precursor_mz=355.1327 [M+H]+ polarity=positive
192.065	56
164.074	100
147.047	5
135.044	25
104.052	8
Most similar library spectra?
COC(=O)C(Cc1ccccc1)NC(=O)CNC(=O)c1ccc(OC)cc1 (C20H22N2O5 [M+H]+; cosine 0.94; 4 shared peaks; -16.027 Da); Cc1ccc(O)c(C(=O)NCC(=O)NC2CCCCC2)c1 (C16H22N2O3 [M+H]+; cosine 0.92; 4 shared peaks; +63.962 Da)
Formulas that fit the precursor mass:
C13H24Cl2F4N2 (+0.4 ppm), C16H22N2O5S (+1.4 ppm), C11H23ClN6O3S (+3.8 ppm); 44 CHNOPSFCl formulas within 5 ppm
Which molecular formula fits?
C16H22N2O5S
Diagnostic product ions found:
135.044 = methylenedioxybenzyl or methoxybenzoyl
Functional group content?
ester, amide, methoxy, thioether, benzene ring
Write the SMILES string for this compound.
O(C)C(=O)C(CCSC)NC(=O)CNC(=O)c1ccc(OC)cc1
MS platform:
Orbitrap ID-X
Collision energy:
NCE 15
